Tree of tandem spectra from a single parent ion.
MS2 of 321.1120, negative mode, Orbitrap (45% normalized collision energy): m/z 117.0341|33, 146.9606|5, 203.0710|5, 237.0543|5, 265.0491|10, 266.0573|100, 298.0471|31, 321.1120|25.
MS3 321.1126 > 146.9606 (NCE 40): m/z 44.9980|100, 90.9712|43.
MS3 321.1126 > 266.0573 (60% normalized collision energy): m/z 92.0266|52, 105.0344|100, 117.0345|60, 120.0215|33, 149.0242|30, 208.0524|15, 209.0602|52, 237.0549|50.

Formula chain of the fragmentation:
C20H17O4- -(C4H7)-> C16H10O4-
ADDUCT	[M-H]-
FORMULA	C20H18O4
SMILES	CC(C)=CCc1cc2c(=O)cc(-c3ccc(O)cc3)oc2cc1O
NAME	Licoflavone A
